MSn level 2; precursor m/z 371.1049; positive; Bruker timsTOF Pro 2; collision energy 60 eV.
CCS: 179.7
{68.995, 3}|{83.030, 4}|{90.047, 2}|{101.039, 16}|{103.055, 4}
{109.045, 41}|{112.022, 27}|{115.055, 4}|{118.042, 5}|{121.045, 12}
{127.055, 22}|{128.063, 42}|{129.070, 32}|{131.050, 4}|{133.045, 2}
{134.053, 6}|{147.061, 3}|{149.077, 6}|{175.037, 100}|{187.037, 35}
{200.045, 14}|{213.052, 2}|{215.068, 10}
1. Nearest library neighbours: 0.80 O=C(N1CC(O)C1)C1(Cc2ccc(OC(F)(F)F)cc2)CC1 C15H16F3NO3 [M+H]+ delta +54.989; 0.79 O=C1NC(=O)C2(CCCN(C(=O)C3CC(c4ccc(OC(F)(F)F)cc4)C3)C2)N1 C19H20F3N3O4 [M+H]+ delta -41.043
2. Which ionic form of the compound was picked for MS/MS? [M+H]+
3. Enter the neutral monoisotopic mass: 370.0963
4. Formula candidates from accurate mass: C23H10N6 (+2.5 ppm), C17H17F3N2O2S (+3.6 ppm), C14H21ClF6S (+5.3 ppm), C9H21F2N2O9P (+6.4 ppm); 143 CHNOPSFCl formulas within 10 ppm
5. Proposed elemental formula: C17H17F3N2O2S
6. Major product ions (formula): 187.037 C9H6F3O+, 175.037 C8H6F3O+, 128.063 C10H8+
7. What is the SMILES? CC(NC(=O)C1(c2cccc(OC(F)(F)F)c2)CCC1)c1nccs1
8. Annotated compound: N-[(1S)-1-(1,3-thiazol-2-yl)ethyl]-1-[3-(trifluoromethoxy)phenyl]cyclobutane-1-carboxamide
